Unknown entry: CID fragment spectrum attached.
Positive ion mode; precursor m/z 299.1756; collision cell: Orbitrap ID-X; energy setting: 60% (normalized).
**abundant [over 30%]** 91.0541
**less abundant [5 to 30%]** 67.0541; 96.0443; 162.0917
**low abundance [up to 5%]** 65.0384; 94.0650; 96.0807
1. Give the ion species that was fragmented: [M+H]+
2. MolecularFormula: C18H22N2O2
3. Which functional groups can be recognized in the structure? alcohol, tertiary amine, benzene ring, pyridine, piperidine
4. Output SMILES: O=c1ccccn1CC1(O)CCN(Cc2ccccc2)CC1
